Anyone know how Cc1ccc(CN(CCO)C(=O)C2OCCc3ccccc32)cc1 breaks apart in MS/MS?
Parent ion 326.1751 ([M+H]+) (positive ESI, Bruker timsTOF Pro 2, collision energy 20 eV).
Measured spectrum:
(105.0704,1.000)[C8H9+] (133.0657,0.141)[C9H9O+] (164.1079,0.026)[C10H14NO+] (207.1177,0.028) (220.0986,0.076)[C12H14NO3+] (222.1140,0.045)[C12H16NO3+]
(237.1281,0.077) (308.1655,0.092)[C20H22NO2+] (326.1757,0.081)[C20H24NO3+]
